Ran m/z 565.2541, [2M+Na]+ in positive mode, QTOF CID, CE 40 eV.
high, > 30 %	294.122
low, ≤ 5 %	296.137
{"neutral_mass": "271.1321", "formula": "C15H17N3O2", "fragments": "294.122 C15H17N3NaO2+", "smiles": "N(C(=O)CCCCC#C)c1ncnc2oc(C)c(C)c12"}
